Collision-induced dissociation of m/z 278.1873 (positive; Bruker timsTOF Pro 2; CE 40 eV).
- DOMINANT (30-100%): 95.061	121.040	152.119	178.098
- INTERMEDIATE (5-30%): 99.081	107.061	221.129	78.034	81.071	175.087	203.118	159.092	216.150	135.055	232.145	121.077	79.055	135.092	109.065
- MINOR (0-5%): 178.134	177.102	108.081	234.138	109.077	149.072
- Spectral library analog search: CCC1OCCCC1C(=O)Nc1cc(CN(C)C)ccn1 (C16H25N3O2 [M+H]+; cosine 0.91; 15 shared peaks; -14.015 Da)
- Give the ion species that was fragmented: [M+H]+
- Formula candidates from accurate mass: C12H24FN3O3 (-0.5 ppm), C8H23N9S (+1.1 ppm), C15H23N3O2 (+3.6 ppm); 9 CHNOPSFCl formulas within 10 ppm
- Provide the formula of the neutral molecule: C15H23N3O2
- Functional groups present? amide; tertiary amine; pyridine
- Which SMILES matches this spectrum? CC1OCCCC1C(=O)Nc1cc(CN(C)C)ccn1
- Structure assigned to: N-{4-[(dimethylamino)methyl]pyridin-2-yl}-2-methyloxane-3-carboxamide
